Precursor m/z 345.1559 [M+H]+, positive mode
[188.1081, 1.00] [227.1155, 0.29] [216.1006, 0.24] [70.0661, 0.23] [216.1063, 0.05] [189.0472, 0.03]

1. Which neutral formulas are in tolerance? C17H20N4O4 (+0.5 ppm), C10H26ClN6O3P (-1.8 ppm), C12H23F3N4O2S (-2.2 ppm), C18H16N8 (-3.4 ppm), C15H17FN8O (-6.7 ppm); 61 CHNOPSFCl formulas within 10 ppm
2. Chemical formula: C17H20N4O4
3. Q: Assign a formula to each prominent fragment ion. 227.1155 C9H15N4O3+, 216.1006 C13H14NO2+, 188.1081 C12H14NO+, 70.0661 C4H8N+
4. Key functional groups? amide, benzene ring, pyrrolidine
5. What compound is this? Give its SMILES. O=C(NCCc1nc(=O)o[nH]1)C1CCCN1C(=O)Cc1ccccc1
6. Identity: N-[2-(5-oxo-2,5-dihydro-1,2,4-oxadiazol-3-yl)ethyl]-1-(2-phenylacetyl)pyrrolidine-2-carboxamide
7. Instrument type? Bruker timsTOF Pro 2
8. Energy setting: 20 eV
9. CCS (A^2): 176.6
